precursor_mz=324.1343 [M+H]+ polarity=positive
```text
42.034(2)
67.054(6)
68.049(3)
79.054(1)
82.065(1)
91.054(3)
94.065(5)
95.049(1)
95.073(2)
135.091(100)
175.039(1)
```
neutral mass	323.1270
formula	C18H17N3O3
precursor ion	C18H18N3O3+
groups	amide, benzene ring, pyrazole
smiles	c1(C2CC2)cc(CNC(=O)c2cc(=O)c3ccccc3o2)nn1C
instrument	Orbitrap ID-X
collision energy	NCE 60
